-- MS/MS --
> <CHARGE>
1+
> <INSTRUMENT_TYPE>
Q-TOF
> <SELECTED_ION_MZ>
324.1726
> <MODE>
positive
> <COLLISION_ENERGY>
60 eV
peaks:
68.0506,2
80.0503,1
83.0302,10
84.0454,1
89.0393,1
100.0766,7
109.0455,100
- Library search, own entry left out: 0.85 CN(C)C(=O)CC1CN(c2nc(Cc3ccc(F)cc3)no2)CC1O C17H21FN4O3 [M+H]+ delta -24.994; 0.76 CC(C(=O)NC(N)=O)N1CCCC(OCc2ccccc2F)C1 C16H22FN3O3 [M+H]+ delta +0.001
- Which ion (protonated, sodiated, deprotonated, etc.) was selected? [M+H]+
- Provide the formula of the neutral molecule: C16H22FN3O3
- Composition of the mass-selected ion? C16H23FN3O3+
- Main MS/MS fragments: 109.0455 C7H6F+; 100.0766 C5H10NO+
- Key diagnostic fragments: 109.0455 = fluorobenzyl
- What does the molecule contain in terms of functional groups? amide, methoxy, tertiary amine, benzene ring, pyrrolidine, aryl fluoride
- Can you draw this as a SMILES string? CN(Cc1ccc(F)cc1)C(=O)CN1CC(OC)CC1C(N)=O
